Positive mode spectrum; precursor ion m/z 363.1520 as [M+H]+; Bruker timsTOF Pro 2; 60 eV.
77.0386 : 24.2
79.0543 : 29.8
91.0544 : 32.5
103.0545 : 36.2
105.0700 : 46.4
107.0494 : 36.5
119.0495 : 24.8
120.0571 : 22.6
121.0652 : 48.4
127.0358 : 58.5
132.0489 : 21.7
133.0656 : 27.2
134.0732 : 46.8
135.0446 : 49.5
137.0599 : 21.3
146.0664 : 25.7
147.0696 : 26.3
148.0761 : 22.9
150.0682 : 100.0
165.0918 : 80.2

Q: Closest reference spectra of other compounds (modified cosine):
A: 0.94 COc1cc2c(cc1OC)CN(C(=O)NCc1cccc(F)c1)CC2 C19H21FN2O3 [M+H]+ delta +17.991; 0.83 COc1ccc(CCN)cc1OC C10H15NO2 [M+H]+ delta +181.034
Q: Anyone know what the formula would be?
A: C19H20F2N2O3
Q: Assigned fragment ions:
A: 135.0446 C8H7O2+, 127.0358 C7H5F2+, 121.0652 C8H9O+
Q: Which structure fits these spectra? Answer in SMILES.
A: c1(F)ccc(F)c(CNC(=O)N2CCc3cc(OC)c(OC)cc3C2)c1
Q: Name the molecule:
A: N-[(2,5-difluorophenyl)methyl]-6,7-dimethoxy-1,2,3,4-tetrahydroisoquinoline-2-carboxamide
